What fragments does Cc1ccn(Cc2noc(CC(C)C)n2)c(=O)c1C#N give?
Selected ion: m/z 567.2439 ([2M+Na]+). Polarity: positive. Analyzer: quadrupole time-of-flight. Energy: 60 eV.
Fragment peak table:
159.081 100
295.117 56
131.050 10
137.045 9
131.085 8
145.076 3
